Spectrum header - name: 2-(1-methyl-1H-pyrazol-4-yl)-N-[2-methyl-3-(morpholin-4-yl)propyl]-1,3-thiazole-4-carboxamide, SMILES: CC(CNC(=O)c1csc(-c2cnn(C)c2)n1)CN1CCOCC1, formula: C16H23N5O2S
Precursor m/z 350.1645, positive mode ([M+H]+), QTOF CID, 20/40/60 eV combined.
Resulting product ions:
108.056 23
120.056 162
164.028 107 (C7H6N3S+)
191.039 149 (C8H7N4S+)
192.024 999 (C8H6N3OS+)
210.034 33
221.050 129 (C9H9N4OS+)
263.097 519 (C12H15N4OS+)
350.165 812 (C16H24N5O2S+)
